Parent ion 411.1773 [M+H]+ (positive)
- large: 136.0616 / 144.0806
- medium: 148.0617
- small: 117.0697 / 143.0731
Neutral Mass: 410.1703
Candidate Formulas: C20H22N6O4 (-0.6 ppm), C13H28F2N2O10 (-2.9 ppm), C15H30F3O7P (+4.6 ppm); 71 CHNOPSFCl formulas within 5 ppm
Formula: C20H22N6O4
Fragments: 148.0617 C6H6N5+, 144.0806 C10H10N+, 136.0616 C5H6N5+
Name: A2AR-agonist-1
Smiles: OCC1OC(n2cnc3c(NCCc4c[nH]c5ccccc45)ncnc32)C(O)C1O
Instrument: Orbitrap ID-X
Collision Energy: NCE 60%
